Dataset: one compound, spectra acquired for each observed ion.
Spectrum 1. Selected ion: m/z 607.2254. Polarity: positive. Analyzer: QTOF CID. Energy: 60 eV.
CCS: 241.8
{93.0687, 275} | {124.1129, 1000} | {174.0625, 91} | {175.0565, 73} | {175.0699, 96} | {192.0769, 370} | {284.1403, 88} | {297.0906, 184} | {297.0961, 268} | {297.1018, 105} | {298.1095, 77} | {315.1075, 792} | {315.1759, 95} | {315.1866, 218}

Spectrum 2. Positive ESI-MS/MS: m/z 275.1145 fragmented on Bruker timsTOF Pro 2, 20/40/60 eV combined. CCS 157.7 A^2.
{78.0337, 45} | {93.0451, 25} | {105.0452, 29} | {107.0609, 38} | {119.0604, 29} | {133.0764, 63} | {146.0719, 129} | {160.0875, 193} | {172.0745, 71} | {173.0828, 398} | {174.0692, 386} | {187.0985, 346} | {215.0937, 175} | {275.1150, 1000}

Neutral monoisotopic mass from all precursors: 292.1181 from 607.2254 as [2M+Na]+, 292.1178 from 275.1145 as [M+H-H2O]+.
1. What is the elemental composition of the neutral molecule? C13H16N4O4
2. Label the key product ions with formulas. from the [2M+Na]+ precursor, 297.0961 C13H14N4NaO3+
3. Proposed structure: COC(=O)C(CO)NC(=O)c1cnn2c(C)cc(C)nc12
